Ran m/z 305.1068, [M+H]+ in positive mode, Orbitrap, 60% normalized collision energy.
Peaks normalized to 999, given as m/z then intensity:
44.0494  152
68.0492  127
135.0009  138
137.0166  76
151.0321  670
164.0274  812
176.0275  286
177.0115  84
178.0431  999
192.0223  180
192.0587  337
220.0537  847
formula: C14H16N4O2S
smiles: O=C(NC1CC1)C1CN(c2ncnc3sccc23)CCO1
